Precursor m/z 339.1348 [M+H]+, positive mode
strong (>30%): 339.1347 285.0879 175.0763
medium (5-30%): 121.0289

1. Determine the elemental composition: C19H18N2O4
2. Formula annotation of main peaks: 285.0879 C15H13N2O4+, 175.0763 C11H11O2+, 121.0289 C7H5O2+
3. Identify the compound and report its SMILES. Cn1c(=O)oc2cc(NC(=O)c3ccc(OCC4CC4)cc3)ccc21
4. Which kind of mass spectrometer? Bruker timsTOF Pro 2
5. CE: 20 eV
6. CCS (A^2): 190.6
